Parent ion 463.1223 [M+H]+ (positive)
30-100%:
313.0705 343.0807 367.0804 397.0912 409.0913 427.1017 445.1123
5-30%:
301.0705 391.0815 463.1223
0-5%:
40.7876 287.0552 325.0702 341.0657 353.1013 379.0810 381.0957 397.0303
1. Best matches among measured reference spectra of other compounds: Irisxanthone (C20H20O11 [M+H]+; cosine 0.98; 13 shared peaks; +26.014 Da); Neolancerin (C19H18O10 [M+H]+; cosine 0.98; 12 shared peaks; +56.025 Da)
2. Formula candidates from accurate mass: C22H21F3N4S2 (-2.1 ppm), C22H22O11 (-2.6 ppm), C24H17ClF2N6 (-4.6 ppm); 183 CHNOPSFCl formulas within 5 ppm
3. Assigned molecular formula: C22H22O11
4. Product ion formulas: 397.0912 C21H17O8+, 367.0804 C20H15O7+, 343.0807 C18H15O7+
5. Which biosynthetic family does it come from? Shikimates and Phenylpropanoids > Flavonoids
6. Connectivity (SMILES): o1c(-c2ccc(O)c(OC)c2)cc(=O)c2c(O)c(C3OC(CO)C(O)C(O)C3O)c(O)cc12
7. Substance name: Isoscoparin
8. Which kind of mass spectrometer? Orbitrap ID-X
9. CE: NCE 20
